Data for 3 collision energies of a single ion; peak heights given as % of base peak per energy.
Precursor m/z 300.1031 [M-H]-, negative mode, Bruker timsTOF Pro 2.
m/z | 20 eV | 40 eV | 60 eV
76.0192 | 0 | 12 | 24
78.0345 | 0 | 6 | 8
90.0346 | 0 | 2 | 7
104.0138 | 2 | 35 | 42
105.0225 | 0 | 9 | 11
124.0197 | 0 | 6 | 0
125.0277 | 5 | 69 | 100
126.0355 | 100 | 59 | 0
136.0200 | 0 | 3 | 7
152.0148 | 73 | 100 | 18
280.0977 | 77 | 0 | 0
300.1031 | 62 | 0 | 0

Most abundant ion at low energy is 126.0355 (C6H5FNO-); at high energy it is 125.0277 (C6H4FNO-).
- Determine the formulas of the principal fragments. 280.0977 C17H14NO3-; 152.0148 C7H3FNO2-; 126.0355 C6H5FNO-; 125.0277 C6H4FNO-; 105.0225 C6H3NO-; 104.0138 C6H2NO-; 76.0192 C5H2N-
- Write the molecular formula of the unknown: C17H16FNO3
- Connectivity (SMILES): Cc1cc2c(cc1C)C(C(=O)Nc1ccc(O)cc1F)CO2
- Compound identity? N-(2-fluoro-4-hydroxyphenyl)-5,6-dimethyl-2,3-dihydro-1-benzofuran-3-carboxamide
